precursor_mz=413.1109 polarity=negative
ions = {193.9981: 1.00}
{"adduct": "[M-H]-", "formula": "C17H18ClF3N6O", "precursor_ion": "C17H17ClF3N6O-", "groups": "tertiary amine; urea; benzene ring; piperazine; pyrimidine; trifluoromethyl; aryl chloride", "smiles": "CN1CCN(c2ncc(NC(=O)Nc3ccc(Cl)c(C(F)(F)F)c3)cn2)CC1", "instrument": "Orbitrap ID-X", "collision_energy": "20% (normalized)"}
